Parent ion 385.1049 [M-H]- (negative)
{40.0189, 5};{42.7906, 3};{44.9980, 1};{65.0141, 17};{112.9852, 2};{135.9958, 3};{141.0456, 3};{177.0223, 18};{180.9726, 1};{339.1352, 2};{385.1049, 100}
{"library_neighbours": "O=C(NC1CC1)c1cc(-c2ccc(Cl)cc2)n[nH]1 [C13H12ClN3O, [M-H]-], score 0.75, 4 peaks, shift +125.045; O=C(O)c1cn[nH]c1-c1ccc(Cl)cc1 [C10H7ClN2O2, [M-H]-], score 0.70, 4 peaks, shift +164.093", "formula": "C17H18ClF3N4O", "fragments": "177.0223 C9H6ClN2-, 65.0141 C3HN2-, 40.0189 C2H2N-", "smiles": "O=C(NCC1CCN(CC(F)(F)F)C1)c1cc(-c2ccccc2Cl)n[nH]1", "instrument": "Orbitrap ID-X", "collision_energy": "stepped or merged NCE 20/45/60"}
